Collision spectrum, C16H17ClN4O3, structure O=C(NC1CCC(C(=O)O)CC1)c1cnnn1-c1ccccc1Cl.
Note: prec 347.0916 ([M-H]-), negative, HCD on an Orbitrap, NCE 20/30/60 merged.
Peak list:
(41.998, 89); (87.045, 84); (114.035, 48); (124.077, 152); (131.061, 456); (145.040, 36); (150.011, 1000); (157.041, 120); (168.066, 750); (185.046, 88); (239.118, 111); (311.114, 496); (347.090, 342)
